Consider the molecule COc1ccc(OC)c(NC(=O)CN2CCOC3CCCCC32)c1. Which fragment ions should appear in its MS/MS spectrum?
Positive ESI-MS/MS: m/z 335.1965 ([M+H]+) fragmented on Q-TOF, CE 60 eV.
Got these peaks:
m/z (Th)      norm. int.
---------------------------
72.046        0.04
77.040        0.04
79.055        0.09
81.071        0.14
86.061        0.18
91.055        0.03
124.113       0.07
138.055       0.04
139.063       0.09
150.056       0.17
151.064       0.19
154.124       1.00
CCS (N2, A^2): 181.9
